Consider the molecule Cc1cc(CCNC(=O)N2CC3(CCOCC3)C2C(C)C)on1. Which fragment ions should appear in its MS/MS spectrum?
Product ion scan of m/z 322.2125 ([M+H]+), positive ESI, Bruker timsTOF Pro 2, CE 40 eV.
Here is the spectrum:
{"mzs": [81.0709,82.0294,83.0501,93.0712,97.0658,98.0244,98.0609,107.0865,109.1021,110.0611,153.0668,170.1549],
 "intensities": [49,30,23,33,44,27,49,43,98,289,1000,82],
 "label": ["C6H9+","C4H4NO+","C5H7O+","C7H9+","C6H9O+","","C5H8NO+","C8H11+","C8H13+","C6H8NO+","C7H9N2O2+","C10H20NO+"]}
CCS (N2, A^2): 176.8
